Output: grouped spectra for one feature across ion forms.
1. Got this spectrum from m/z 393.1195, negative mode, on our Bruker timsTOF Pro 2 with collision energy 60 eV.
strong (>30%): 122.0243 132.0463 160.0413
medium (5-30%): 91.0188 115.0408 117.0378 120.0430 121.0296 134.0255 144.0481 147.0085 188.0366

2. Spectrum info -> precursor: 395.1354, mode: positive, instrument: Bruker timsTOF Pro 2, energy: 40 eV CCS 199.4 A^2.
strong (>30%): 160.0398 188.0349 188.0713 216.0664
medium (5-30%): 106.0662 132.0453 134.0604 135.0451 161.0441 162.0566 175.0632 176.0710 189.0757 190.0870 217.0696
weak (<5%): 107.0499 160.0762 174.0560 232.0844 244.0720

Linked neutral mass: 394.1268 from 393.1195 as [M-H]-; 394.1281 from 395.1354 as [M+H]+
formula	C20H18N4O5
fragments	from the [M+H]+ precursor, 162.0566 C9H8NO2+; 160.0398 C9H6NO2+; 135.0451 C8H7O2+; 134.0604 C8H8NO+; 132.0453 C8H6NO+
smiles	Cc1c(C(=O)NC(C(=O)O)c2ccccc2)nnn1-c1ccc2c(c1)OCCO2
